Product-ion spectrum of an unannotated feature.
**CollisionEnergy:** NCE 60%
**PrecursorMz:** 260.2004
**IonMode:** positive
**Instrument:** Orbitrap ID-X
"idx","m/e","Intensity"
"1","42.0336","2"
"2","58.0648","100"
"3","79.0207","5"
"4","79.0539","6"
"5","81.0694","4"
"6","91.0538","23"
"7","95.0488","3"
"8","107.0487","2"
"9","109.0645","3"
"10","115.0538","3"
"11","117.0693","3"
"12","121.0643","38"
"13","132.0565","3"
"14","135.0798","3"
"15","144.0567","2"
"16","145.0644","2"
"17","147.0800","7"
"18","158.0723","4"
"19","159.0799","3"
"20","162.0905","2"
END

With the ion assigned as [M+H-H2O]+, the free molecule has mass 260.2004 + 17.0033 = 277.2037.
4 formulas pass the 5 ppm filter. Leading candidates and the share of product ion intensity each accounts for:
C17H27NO2 -1.8 ppm, 97%
C10H24FN7O +3.8 ppm, 52%
C10H24FN7O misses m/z 147.0800; C17H27NO2 gets it as C10H11O+.
Taking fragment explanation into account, C17H27NO2 ranks highest (-1.8 ppm; RDBE 5).
Given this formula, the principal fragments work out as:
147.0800 C10H11O+, loss of C7H15N
121.0643 C8H9O+, loss of C9H17N
91.0538 C7H7+, loss of C10H19NO; benzyl/tropylium
79.0539 C6H7+, loss of C11H19NO
58.0648 C3H8N+, loss of C14H18O; dimethyliminium
Bond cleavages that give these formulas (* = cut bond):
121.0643 *C(*)c1ccc(OC)cc1
58.0648 *CN(C)C
Structure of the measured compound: venlafaxine, C17H27NO2, COc1ccc(C(CN(C)C)C2(O)CCCCC2)cc1.
